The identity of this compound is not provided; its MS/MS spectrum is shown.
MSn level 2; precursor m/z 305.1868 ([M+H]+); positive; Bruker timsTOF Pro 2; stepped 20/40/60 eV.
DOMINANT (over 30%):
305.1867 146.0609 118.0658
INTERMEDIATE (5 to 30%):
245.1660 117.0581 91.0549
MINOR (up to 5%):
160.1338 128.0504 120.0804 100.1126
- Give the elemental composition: C17H24N2O3
- Substructures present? ester, amide, methoxy, pyridine
- Connectivity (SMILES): CCC(CC)C(NC(=O)C1CC1c1cccnc1)C(=O)OC
